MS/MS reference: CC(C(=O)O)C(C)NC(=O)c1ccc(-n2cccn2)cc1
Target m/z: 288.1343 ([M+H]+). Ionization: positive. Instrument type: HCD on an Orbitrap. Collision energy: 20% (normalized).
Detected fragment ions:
Product m/z | 83.0491 | 171.0554 | 189.0659 | 214.0976 | 270.1240
Intensity | 3 | 100 | 8 | 2 | 6
